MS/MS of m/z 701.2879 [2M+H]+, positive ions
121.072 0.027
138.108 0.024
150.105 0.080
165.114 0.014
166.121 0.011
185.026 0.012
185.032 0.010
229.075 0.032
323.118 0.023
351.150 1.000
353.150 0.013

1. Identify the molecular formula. C16H22N4O3S
2. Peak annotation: 229.075 C8H13N4O2S+
3. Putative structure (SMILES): COc1ccc(S(=O)(=O)NCc2nnc(C3CCC3)n2C)c(C)c1
4. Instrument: Bruker timsTOF Pro 2
5. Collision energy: 20/40/60 eV combined
6. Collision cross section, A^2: 259.2
